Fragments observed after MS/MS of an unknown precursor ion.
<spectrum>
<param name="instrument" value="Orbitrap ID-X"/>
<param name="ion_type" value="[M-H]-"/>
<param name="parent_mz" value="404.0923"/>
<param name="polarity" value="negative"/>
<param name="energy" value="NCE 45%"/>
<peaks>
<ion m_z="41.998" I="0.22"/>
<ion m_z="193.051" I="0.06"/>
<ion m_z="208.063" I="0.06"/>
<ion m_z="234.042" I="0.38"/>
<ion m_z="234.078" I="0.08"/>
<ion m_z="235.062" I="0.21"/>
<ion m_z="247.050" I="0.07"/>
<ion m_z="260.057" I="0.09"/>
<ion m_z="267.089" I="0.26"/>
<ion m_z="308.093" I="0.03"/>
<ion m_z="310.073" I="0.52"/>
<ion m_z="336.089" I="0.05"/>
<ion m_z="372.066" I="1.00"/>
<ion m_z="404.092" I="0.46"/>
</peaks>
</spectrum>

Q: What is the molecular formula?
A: C21H16ClN5O2
Q: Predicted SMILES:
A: COCCn1c(NC(=O)c2ccccc2Cl)c(C#N)c2nc3ccccc3nc21
Q: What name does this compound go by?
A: 2-chloro-N-[3-cyano-1-(2-methoxyethyl)-1H-pyrrolo[2,3-b]quinoxalin-2-yl]benzamide
